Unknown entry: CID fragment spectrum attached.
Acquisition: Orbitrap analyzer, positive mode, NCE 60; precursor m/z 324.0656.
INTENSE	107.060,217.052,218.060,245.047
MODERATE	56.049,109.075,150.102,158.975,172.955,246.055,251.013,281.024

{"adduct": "[M+H]+", "fragments": "281.024 C13H11Cl2N2O+; 251.013 C12H9Cl2N2+; 245.047 C13H10ClN2O+; 217.052 C12H10ClN2+; 172.955 C7H3Cl2O+; 150.102 C8H12N3+; 109.075 C6H9N2+; 107.060 C6H7N2+", "formula": "C15H15Cl2N3O", "smiles": "Cc1cnc(C(=CN(C)C)C(=O)c2ccc(Cl)cc2Cl)[nH]1"}
